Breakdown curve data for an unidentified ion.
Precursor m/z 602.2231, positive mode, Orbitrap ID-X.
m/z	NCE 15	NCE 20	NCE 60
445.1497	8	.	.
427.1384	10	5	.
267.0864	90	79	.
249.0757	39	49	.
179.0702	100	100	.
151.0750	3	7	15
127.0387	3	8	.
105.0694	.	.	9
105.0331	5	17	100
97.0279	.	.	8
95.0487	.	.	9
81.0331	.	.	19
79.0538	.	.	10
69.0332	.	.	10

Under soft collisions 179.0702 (C10H11O3+) leads; under hard collisions 105.0331 (C7H5O+) leads.
Adduct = [M+NH4]+
Fragments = 427.1384 C23H23O8+, 267.0864 C13H15O6+, 249.0757 C13H13O5+, 179.0702 C10H11O3+, 151.0750 C9H11O2+, 105.0331 C7H5O+, 81.0331 C5H5O+
Formula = C30H32O12
Smiles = CC12CC3(O)OC(O1)C1(COC(=O)c4ccccc4)C3CC21OC1OC(COC(=O)c2ccccc2)C(O)C(O)C1O
Name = Benzoylpaeoniflorin
